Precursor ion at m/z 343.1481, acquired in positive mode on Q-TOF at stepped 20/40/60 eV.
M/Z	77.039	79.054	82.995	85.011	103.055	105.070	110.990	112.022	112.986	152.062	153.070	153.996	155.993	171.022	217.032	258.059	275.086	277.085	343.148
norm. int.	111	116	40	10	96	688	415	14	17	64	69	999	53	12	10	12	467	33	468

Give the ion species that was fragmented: [M+H]+
Give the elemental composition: C19H22N2O2S
Identity: N2-cyclopentyl-N2-(2-phenylethyl)thiophene-2,5-dicarboxamide
What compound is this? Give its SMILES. c1(CCN(C(=O)c2ccc(C(N)=O)s2)C2CCCC2)ccccc1
